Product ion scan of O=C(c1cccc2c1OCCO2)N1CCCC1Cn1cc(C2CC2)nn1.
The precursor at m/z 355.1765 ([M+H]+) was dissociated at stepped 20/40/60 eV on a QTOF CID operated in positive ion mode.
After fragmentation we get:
<pre>
107.0132 = 10% <C6H3O2+>
107.0497 = 3% <C7H7O+>
135.0448 = 2% <C8H7O2+>
163.0396 = 46% <C9H7O3+>
190.0868 = 11% <C11H12NO2+>
246.1134 = 100% <C14H16NO3+>
</pre>
